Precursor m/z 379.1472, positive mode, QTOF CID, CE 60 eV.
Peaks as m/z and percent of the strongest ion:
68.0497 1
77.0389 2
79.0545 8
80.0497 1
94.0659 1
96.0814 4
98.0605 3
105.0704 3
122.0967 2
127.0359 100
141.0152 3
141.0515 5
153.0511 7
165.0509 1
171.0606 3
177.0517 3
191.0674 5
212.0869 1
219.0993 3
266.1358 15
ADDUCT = [M+H]+
CANDIDATE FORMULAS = C19H20F2N2O4 (+2.1 ppm), C15H22N8S2 (-2.5 ppm), C10H26N4O9S (-5.6 ppm), C15H22F3N4O2P (-8.8 ppm), C17H22N4O4S (+9.9 ppm); 127 CHNOPSFCl formulas within 10 ppm
FORMULA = C19H20F2N2O4
FRAGMENTS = 266.1358 C15H18F2NO+, 127.0359 C7H5F2+, 79.0545 C6H7+
DIAGNOSTIC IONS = 77.0389 = phenyl
SMILES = O=C(O)c1coc(CN2C3CCC2CC(O)(Cc2ccc(F)cc2F)C3)n1
